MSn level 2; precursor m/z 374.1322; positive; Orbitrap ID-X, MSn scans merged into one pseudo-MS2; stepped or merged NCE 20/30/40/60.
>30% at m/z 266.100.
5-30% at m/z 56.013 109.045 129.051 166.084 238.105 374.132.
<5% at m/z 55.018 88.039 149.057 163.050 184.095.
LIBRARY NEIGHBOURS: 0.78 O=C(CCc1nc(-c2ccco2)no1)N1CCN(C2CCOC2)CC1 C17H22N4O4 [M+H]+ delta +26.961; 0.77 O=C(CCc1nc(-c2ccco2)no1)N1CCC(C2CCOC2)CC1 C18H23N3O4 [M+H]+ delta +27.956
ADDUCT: [M+H]+
NEUTRAL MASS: 373.1249
FORMULA: C16H18F3N3O4
PRECURSOR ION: C16H19F3N3O4+
SMILES: O=C(CCc1nc(-c2ccoc2)no1)N1CCCC(O)(C(F)(F)F)CC1
